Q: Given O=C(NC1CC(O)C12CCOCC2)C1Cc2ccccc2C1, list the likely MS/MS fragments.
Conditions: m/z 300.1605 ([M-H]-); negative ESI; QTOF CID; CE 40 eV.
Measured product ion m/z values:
104.0497  3 <C7H6N->
108.0818  43 <C7H10N->
115.0545  100 <C9H7->
118.0664  4 <C8H8N->
120.0449  9 <C7H6NO->
140.0491  42 <C10H6N->
142.0658  9 <C10H8N->
145.0651  4 <C10H9O->
159.0804  21 <C11H11O->
160.0764  68 <C10H10NO->
167.0895  6
182.0639  4
184.0788  4
186.0926  39 <C12H12NO->
207.1170  7
226.1236  38 <C15H16NO->
250.1236  8 <C17H16NO->
252.1394  99 <C17H18NO->
256.1343  10 <C16H18NO2->
300.1603  4 <C18H22NO3->
Collision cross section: 175.2
